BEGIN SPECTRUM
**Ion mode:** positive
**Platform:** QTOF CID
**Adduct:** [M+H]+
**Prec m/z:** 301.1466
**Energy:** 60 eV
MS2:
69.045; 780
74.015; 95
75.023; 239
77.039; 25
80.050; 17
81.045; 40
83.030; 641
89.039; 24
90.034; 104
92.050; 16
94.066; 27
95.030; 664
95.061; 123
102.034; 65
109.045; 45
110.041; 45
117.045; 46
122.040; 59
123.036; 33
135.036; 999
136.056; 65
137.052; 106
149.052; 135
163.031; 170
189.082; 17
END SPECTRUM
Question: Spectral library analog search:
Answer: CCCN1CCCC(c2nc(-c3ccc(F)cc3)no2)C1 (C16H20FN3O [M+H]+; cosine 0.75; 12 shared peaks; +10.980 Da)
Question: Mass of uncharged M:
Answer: 300.1386
Question: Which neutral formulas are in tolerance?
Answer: C16H17FN4O (+2.3 ppm), C17H26Cl2 (-6.1 ppm), C13H23F3O2S (+7.5 ppm), C13H21FN4OS (-9.0 ppm), C11H24O9 (-9.0 ppm); 33 CHNOPSFCl formulas within 10 ppm
Question: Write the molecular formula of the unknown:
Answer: C16H17FN4O
Question: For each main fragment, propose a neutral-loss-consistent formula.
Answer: 163.031 C8H4FN2O+, 135.036 C7H4FN2+, 95.030 C6H4F+, 75.023 C6H3+, 69.045 C3H5N2+
Question: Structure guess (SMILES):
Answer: CC(C)CC(c1nc(-c2ccccc2F)no1)n1ccnc1
